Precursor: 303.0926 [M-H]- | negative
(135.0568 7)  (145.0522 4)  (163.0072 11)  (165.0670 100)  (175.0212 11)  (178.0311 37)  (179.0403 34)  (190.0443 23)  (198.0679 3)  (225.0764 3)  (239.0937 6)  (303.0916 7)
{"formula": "C14H16N4O2S", "fragments": "179.0403 C7H7N4S-, 163.0072 C6H3N4S-", "groups": "amide, pyrazole, thiazole", "name": "N-[4-(1-methyl-1H-pyrazol-4-yl)-1,3-thiazol-2-yl]-5-oxaspiro[2.4]heptane-1-carboxamide", "smiles": "Cn1cc(-c2csc(NC(=O)C3CC34CCOC4)n2)cn1", "instrument": "Bruker timsTOF Pro 2", "collision_energy": "40 eV", "ccs": "179.3"}
